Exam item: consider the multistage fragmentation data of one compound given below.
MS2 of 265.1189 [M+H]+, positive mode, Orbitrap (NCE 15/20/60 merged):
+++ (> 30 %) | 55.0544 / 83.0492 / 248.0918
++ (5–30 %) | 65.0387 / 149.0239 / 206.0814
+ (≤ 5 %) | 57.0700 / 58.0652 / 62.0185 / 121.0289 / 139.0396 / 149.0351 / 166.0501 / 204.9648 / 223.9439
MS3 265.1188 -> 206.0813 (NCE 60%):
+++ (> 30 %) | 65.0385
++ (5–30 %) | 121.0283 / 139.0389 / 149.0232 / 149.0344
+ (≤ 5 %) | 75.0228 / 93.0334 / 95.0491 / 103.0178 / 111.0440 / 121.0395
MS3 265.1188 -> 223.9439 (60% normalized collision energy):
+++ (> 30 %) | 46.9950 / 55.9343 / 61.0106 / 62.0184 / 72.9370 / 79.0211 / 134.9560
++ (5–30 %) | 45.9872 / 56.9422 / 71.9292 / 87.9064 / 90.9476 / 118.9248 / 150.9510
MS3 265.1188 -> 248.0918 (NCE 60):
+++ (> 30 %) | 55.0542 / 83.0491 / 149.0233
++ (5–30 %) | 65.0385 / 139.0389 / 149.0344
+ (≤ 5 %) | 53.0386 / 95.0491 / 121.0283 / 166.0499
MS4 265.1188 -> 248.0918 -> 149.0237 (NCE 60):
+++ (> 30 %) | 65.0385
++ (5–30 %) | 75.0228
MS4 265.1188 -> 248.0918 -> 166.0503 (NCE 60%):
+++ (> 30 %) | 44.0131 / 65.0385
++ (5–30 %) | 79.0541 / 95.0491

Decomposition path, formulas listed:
C13H17N2O4+ -(C2H5NO)-> C11H12NO3+
C13H17N2O4+ -(H3N)-> C13H14NO4+ -(C5H9NO)-> C8H5O3+
C13H17N2O4+ -(H3N)-> C13H14NO4+ -(C5H6O)-> C8H8NO3+
formula	C13H16N2O4
smiles	CC(C)(CC(N)=O)NC(=O)c1ccc(C(=O)O)cc1
